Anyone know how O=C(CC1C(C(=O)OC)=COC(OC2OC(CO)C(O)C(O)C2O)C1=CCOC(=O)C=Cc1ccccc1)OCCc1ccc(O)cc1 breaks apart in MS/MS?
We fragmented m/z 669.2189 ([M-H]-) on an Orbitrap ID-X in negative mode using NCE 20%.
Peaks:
        mz  rel. int.        Ion
   59.0136       0.04    C2H3O2-
  101.0242       0.13    C4H5O3-
  147.0449       1.00    C9H7O2-
  151.0763       0.08   C9H11O2-
  179.0345       0.10    C9H7O4-
  195.0656       0.09  C10H11O4-
  215.0705       0.04  C13H11O3-
  291.0860       0.98  C15H15O6-
  315.1222       0.41  C18H19O5-
  359.1113       0.20  C19H19O7-
  405.1324       0.16  C24H21O6-
  507.1652       0.04  C28H27O9-
